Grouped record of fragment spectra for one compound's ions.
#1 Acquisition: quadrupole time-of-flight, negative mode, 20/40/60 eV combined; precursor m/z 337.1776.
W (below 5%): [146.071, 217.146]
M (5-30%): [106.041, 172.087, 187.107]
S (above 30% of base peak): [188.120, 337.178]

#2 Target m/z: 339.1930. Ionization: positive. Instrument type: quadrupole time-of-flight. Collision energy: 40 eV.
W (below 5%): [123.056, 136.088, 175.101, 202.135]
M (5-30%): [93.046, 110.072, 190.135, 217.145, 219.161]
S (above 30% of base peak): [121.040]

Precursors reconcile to 338.1849 from 337.1776 as [M-H]-; 338.1857 from 339.1930 as [M+H]+.
Which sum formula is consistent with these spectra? C18H22N6O
Write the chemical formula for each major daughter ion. from the [M-H]- precursor, 188.120 C11H14N3-, 172.087 C10H10N3-, 146.071 C8H8N3-, 106.041 C5H4N3-
Compound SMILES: Cc1ncncc1C(=O)N1CC(c2nc(C3CC3)n[nH]2)C(C2CC2)C1
